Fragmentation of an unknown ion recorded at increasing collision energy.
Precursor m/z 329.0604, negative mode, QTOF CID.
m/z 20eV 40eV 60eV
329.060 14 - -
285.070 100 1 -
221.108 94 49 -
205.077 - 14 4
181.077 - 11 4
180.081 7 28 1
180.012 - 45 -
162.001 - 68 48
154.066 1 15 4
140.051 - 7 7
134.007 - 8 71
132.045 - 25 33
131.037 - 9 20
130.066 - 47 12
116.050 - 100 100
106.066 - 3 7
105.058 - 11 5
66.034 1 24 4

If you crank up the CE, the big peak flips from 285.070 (C15H13N2O2S-) to 116.050 (C8H6N-).
Adduct: [M-H]-
Fragments: 285.070 C15H13N2O2S-, 180.012 C8H6NO2S-, 162.001 C8H4NOS-, 134.007 C7H4NS-, 132.045 C8H6NO-, 116.050 C8H6N-, 105.058 C7H7N-
Formula: C16H14N2O4S
Smiles: Cc1cc(C#N)ccc1S(=O)(=O)Nc1cccc(CC(=O)O)c1
Name: 2-[3-(4-cyano-2-methylbenzenesulfonamido)phenyl]acetic acid
